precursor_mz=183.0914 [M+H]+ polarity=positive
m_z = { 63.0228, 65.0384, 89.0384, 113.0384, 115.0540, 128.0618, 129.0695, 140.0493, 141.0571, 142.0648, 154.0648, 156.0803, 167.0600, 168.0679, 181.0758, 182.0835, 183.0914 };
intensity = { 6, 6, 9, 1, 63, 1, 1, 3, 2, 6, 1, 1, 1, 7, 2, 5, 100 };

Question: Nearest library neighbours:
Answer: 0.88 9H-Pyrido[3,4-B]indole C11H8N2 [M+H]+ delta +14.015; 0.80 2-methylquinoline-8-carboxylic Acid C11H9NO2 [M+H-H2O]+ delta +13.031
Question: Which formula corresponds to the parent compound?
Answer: C12H10N2
Question: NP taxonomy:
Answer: Alkaloids / Tryptophan alkaloids / Carboline alkaloids
Question: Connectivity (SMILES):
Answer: Cc1nccc2c1[nH]c1ccccc12
Question: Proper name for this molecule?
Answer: Harman
Question: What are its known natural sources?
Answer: Passiflora incarnata, Tribulus terrestris, Passiflora edulis and 33 more
Question: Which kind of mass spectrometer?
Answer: Orbitrap ID-X, MSn scans merged into one pseudo-MS2
Question: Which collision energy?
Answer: stepped or merged NCE 20/40/60/75
